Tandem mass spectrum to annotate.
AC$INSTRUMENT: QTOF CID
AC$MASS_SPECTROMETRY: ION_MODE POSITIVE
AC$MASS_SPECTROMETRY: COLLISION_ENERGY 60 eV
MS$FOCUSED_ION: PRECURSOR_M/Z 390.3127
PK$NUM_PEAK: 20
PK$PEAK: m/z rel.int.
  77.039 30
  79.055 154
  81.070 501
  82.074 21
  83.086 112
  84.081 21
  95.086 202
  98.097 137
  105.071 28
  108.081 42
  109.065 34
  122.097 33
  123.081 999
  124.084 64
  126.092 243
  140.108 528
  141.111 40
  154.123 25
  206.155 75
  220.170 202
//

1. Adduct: [M+H]+
2. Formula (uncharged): C23H39N3O2
3. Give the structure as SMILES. CN(C)C1CCCC(C(=O)NC2CCC(NC(=O)C=C3CCCCC3)CC2)C1
